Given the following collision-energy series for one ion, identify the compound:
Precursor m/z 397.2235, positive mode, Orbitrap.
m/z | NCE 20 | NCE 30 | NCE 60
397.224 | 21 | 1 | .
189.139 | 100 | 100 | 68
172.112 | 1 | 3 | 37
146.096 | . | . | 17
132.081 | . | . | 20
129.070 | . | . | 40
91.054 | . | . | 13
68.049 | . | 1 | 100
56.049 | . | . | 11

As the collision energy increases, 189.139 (C12H17N2+) gives way to 68.049 (C4H6N+) as the dominant ion.
Q: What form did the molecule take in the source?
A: [M+H]+
Q: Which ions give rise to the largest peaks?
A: 189.139 C12H17N2+; 172.112 C12H14N+; 146.096 C10H12N+; 132.081 C9H10N+; 129.070 C10H9+; 91.054 C7H7+; 68.049 C4H6N+; 56.049 C3H6N+
Q: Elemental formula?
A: C22H28N4O3
Q: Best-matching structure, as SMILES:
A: C1C(c2ccccc2)C(N)CN1C(C)C(=O)N1CCN(C(=O)c2ccco2)CC1
